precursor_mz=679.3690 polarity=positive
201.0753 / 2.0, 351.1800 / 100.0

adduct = [2M+Na]+
formula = C18H24N4O2
smiles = C(=C)C1(CC(=O)Nc2n[nH]c3cc(C)n(C)c(=O)c23)CCCCC1
instrument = Bruker timsTOF Pro 2
collision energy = stepped 20/40/60 eV
ccs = 267.0
